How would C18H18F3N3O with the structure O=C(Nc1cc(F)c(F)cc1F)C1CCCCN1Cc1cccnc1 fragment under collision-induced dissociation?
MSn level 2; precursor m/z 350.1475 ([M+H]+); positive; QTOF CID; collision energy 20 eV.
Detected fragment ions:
92.0496/0.033
94.0655/0.423
175.1236/0.824
257.0898/0.143
350.1481/1.000
CCS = 182.5
